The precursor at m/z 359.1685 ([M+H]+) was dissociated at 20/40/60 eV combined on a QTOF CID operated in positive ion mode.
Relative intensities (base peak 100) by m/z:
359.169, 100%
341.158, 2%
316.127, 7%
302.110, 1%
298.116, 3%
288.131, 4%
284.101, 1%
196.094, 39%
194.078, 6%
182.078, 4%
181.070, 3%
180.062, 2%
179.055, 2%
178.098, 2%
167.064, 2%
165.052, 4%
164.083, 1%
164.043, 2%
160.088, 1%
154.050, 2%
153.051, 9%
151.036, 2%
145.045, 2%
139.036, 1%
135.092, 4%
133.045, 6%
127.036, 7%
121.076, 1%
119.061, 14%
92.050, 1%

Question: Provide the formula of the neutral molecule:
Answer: C19H20F2N4O
Question: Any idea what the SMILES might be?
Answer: CN1CCC(NC(=O)c2ccnc(C3CC3)n2)C1c1ccc(F)c(F)c1
